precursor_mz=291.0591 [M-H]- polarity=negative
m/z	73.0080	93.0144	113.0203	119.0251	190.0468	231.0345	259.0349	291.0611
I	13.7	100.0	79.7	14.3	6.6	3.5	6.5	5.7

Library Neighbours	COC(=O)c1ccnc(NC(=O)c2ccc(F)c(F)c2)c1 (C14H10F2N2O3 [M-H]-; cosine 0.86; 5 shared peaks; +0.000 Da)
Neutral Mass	292.0659
Formula	C14H10F2N2O3
Precursor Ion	C14H9F2N2O3-
Fragments	259.0349 C13H5F2N2O2-; 119.0251 C6H3N2O-; 113.0203 C6H3F2-; 93.0144 C6H2F-; 73.0080 C6H-
Neutral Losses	CH4O (methanol) to 259.0349
Rdbe	10
Smiles	COC(=O)c1ccnc(NC(=O)c2cc(F)cc(F)c2)c1
Instrument	Bruker timsTOF Pro 2
Collision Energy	40 eV
Ccs	165.4
